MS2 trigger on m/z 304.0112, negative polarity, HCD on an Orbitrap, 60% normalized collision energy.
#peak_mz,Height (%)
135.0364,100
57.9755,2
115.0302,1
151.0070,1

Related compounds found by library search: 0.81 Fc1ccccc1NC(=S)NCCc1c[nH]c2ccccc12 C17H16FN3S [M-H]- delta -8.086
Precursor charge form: [M-H]-
Give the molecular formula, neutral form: C14H9ClFN3S
Structure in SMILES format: Fc1ccc(Nc2nnc(-c3ccc(Cl)cc3)s2)cc1
Identity: 5-(4-chlorophenyl)-N-(4-fluorophenyl)-1,3,4-thiadiazol-2-amine
